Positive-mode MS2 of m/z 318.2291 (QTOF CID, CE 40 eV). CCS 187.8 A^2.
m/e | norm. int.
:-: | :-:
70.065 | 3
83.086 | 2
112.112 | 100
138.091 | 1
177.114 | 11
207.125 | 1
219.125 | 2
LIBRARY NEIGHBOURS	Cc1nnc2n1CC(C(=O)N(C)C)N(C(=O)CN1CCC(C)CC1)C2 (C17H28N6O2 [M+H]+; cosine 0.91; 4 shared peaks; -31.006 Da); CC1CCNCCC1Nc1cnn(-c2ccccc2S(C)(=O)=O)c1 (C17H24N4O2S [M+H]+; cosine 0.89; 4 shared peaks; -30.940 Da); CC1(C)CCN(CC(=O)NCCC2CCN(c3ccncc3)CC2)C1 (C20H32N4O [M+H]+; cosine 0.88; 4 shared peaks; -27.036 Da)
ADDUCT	[M+H]+
NEUTRAL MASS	317.2216
FORMULA	C17H27N5O
DIAGNOSTIC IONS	70.065 = pyrrolinium (proline/pyrrolidine immonium)
SMILES	CN(C)c1cc2c(nn1)CCN(C(=O)CN1CCC(C)(C)C1)C2
